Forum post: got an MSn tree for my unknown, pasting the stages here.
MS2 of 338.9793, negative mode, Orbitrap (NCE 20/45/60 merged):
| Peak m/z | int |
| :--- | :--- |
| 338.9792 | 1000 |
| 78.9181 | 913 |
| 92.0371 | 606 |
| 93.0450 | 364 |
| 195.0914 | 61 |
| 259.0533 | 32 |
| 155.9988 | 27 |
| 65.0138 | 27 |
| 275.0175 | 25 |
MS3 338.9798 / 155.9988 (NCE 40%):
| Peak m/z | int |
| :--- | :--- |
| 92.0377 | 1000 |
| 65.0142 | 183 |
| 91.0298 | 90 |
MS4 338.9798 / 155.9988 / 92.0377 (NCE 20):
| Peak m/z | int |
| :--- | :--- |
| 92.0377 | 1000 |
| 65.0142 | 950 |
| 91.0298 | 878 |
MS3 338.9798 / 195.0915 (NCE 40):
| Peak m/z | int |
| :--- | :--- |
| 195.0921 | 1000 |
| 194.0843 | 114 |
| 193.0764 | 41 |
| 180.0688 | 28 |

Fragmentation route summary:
C13H12BrN2O2S-, minus C8H8Br gives C5H4N2O2S-, minus O2S gives C5H4N2-
Q: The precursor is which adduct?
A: [M-H]-
Q: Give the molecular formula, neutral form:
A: C13H13BrN2O2S
Q: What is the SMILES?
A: c1c(C)c(C)cc(S(=O)(=O)Nc2ccncc2)c1Br
Q: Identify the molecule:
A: 2-bromo-4,5-dimethyl-N-(4-pyridinyl)benzenesulfonamide
